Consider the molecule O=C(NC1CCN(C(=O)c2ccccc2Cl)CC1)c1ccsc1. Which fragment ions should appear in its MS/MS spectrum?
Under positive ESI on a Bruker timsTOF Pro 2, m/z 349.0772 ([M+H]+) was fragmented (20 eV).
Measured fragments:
110.990;1.00,349.078;0.88,138.995;0.58,222.068;0.23,84.081;0.14,221.084;0.06,193.080;0.03
